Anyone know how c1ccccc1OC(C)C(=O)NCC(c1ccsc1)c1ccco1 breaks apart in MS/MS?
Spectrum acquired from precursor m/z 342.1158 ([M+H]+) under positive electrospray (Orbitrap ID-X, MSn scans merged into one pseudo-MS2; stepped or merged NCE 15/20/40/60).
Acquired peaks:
productMz=109.010 ab=999 ann=C6H5S+; productMz=177.037 ab=844 ann=C10H9OS+
productMz=121.065 ab=730 ann=C8H9O+; productMz=65.038 ab=426 ann=C5H5+
productMz=166.086 ab=351 ann=C9H12NO2+; productMz=51.023 ab=336 ann=C4H3+
productMz=77.038 ab=334 ann=C6H5+; productMz=95.049 ab=253 ann=C6H7O+
productMz=93.033 ab=240 ann=C6H5O+; productMz=115.054 ab=220
productMz=134.018 ab=171 ann=C8H6S+; productMz=93.070 ab=139 ann=C7H9+
